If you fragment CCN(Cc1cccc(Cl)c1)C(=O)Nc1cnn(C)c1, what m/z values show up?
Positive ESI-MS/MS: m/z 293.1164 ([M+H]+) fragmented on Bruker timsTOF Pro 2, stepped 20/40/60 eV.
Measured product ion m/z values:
(124.051 100) | (125.016 20) | (170.074 12) | (293.117 10) | (81.045 6) | (69.045 5)
